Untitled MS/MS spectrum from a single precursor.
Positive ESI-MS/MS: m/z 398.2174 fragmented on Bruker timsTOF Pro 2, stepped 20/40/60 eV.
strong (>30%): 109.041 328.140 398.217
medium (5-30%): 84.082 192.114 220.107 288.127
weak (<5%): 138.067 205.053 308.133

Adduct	[M+H]+
Neutral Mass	397.2089
Precursor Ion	C19H27F3N5O+
Diagnostic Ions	84.082 = tetrahydropyridinium (piperidine type)
Formula	C19H26F3N5O
Rdbe	8
Smiles	CCC(CC)n1nc(C)cc1C(=O)N1CCCC(n2ccc(C(F)(F)F)n2)C1
